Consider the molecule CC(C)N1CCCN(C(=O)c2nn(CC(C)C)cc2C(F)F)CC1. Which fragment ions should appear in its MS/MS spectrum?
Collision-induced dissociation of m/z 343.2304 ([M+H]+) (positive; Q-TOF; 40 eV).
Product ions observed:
strong (>30%): 145.021 201.084
medium (5-30%): 183.093 127.031 140.131 206.129 210.104 165.103
weak (<5%): 238.135 125.108 303.219 98.097 258.142 261.172 232.145
Collision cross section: 180.3
